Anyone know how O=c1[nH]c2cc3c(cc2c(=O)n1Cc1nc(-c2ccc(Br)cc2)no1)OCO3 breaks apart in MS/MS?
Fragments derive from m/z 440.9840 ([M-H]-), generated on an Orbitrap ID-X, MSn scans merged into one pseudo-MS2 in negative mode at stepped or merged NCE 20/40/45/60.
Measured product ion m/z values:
mz=41.998 | rel=18; mz=90.035 | rel=8; mz=118.030 | rel=52; mz=131.025 | rel=4; mz=132.033 | rel=13; mz=134.025 | rel=4; mz=146.025 | rel=4; mz=160.028 | rel=18; mz=161.035 | rel=13; mz=176.023 | rel=10; mz=177.031 | rel=5; mz=188.023 | rel=8; mz=189.031 | rel=100; mz=205.025 | rel=45; mz=217.026 | rel=85; mz=440.983 | rel=24.
